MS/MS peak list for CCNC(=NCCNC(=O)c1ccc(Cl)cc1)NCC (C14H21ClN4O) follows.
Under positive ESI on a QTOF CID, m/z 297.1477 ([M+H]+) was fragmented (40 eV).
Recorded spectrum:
above 30% of base peak: 138.9954 [C7H4ClO+],182.0378 [C9H9ClNO+]. 5-30%: 99.0929 [C5H11N2+],111.0009 [C6H4Cl+]. below 5%: 71.0619 [C3H7N2+],116.1190 [C5H14N3+],138.0111 [C7H5ClN+].
